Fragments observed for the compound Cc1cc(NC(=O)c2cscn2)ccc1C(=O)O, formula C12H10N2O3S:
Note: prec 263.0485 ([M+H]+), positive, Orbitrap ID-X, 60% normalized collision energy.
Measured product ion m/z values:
faint: m/z 46.9948	56.9791	62.0181	79.0207	95.0487 [C6H7O+]
moderate: m/z 79.0538 [C6H7+]	106.0647 [C7H8N+]	111.9848 [C4H2NOS+]	134.0597 [C8H8NO+]
intense: m/z 129.9953
